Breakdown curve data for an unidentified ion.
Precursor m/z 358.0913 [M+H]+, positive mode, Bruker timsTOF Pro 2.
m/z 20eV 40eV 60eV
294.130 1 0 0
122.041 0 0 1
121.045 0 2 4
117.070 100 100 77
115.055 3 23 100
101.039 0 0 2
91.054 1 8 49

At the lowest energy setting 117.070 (C9H9+) is the base peak; at the highest, 115.055 (C9H7+) is.
{"fragments": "117.070 C9H9+, 115.055 C9H7+, 91.054 C7H7+", "formula": "C19H16FNO3S", "smiles": "O=S(=O)(CC=Cc1ccccc1)Cc1coc(-c2ccc(F)cc2)n1", "name": "2-(4-fluorophenyl)-4-[(3-phenylprop-2-ene-1-sulfonyl)methyl]-1,3-oxazole"}
